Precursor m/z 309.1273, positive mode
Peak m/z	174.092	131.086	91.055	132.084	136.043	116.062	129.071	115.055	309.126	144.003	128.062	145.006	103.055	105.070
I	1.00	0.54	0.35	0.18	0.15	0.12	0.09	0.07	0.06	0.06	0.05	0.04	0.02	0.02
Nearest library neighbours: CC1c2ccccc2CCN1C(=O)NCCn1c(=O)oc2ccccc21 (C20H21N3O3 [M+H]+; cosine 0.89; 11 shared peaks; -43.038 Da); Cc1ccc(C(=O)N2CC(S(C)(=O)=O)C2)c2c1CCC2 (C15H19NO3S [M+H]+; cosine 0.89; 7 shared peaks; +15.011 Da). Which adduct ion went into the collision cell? [M+H]+. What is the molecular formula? C15H20N2O3S. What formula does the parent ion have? C15H21N2O3S+. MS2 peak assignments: 174.092 C11H12NO+; 131.086 C10H11+; 91.055 C7H7+. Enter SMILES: CC1c2ccccc2CCN1C(=O)N1CCS(=O)(=O)CC1. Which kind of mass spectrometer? Bruker timsTOF Pro 2. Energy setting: stepped 20/40/60 eV. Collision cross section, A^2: 167.2.
